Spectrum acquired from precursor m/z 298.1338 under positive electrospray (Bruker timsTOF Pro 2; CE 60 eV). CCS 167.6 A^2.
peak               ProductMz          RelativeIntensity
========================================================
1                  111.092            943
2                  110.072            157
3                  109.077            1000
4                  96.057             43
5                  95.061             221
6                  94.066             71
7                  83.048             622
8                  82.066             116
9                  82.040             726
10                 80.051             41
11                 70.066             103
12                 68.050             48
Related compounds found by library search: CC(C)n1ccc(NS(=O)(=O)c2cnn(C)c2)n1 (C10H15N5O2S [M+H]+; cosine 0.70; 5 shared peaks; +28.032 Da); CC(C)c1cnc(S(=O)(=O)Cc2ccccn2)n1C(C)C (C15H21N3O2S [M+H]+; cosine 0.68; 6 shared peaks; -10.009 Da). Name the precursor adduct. [M+H]+. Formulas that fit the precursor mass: C20H15N3 (-0.2 ppm), C9H20FN5O3S (-1.9 ppm), C12H19N5O2S (+1.9 ppm), C7H20ClN9S (+4.8 ppm), C12H16FN5O3 (+9.4 ppm); 25 CHNOPSFCl formulas within 10 ppm. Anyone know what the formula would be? C12H19N5O2S. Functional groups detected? sulfonamide, pyrazole. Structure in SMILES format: Cc1nn(C)c(C)c1S(=O)(=O)Nc1ccn(C(C)C)n1.
